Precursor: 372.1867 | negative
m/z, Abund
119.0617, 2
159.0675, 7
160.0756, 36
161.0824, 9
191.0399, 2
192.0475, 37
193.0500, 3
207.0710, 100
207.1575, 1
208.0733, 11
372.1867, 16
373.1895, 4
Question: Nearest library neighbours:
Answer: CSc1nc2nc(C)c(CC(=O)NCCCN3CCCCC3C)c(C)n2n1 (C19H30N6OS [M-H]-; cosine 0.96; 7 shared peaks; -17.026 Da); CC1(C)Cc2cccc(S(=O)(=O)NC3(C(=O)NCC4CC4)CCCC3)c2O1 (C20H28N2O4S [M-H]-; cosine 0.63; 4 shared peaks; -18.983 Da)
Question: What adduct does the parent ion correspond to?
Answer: [M-H]-
Question: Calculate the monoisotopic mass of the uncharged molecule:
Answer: 373.1936
Question: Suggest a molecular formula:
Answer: C19H27N5OS
Question: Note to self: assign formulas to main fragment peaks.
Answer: 207.0710 C9H11N4S-; 159.0675 C8H7N4-
Question: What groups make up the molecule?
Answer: amide; thioether; pyrimidine
Question: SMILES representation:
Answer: CSc1nc2nc(C)c(CC(=O)NC(C)C3CC4CCC3C4)c(C)n2n1
Question: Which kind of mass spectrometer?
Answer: Bruker timsTOF Pro 2
Question: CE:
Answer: 20/40/60 eV combined
Question: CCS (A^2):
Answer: 191.6
